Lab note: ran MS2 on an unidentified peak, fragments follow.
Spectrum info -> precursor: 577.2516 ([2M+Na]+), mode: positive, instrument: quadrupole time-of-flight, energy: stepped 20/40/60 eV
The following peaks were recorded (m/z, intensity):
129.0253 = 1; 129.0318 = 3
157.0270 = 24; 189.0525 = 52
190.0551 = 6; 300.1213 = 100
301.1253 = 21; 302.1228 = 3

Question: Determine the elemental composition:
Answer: C15H19NO4
Question: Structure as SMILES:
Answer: COC(C(=O)N1CCCCC1C(=O)O)c1ccccc1
